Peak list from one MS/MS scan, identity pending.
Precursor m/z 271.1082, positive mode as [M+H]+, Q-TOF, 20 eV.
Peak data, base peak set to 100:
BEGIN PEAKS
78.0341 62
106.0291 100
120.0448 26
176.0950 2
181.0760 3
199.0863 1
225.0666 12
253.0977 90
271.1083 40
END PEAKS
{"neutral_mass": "270.1004", "formula": "C15H14N2O3", "groups": "ester; amide; benzene ring; pyridine", "smiles": "CCOC(=O)c1ccc(NC(=O)c2ccccn2)cc1"}
